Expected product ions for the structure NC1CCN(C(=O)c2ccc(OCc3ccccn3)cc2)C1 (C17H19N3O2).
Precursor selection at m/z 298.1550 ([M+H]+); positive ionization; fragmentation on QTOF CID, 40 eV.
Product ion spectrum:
92.050 999 C6H6N+
212.072 225 C13H10NO2+
184.075 130 C12H10NO+
156.081 114 C11H10N+
65.038 56 C5H5+
93.057 27 C6H7N+
154.066 23 C11H8N+
CCS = 174.9
